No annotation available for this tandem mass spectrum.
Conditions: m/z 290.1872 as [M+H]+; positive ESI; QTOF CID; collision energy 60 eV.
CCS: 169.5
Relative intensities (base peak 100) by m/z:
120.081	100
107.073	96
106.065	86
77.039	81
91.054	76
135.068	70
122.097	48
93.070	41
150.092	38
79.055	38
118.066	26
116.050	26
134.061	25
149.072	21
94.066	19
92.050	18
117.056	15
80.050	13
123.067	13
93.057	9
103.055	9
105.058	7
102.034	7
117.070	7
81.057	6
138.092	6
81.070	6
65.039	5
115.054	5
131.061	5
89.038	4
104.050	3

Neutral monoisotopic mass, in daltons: 289.1790
Formula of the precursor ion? C16H24N3O2+
Which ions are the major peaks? 120.081 C8H10N+; 107.073 C7H9N+; 106.065 C7H8N+; 91.054 C7H7+; 77.039 C6H5+
Which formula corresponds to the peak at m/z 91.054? C7H7+
Assign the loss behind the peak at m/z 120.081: C8H14N2O2
State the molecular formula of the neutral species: C16H23N3O2
Rings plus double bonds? 7
Notes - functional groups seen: methoxy; urea; pyridine
Enter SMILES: C=CCN(CC=C)C(=O)NCc1c(C)cc(C)nc1OC
Q: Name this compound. 1-[(2-methoxy-4,6-dimethylpyridin-3-yl)methyl]-3,3-bis(prop-2-en-1-yl)urea
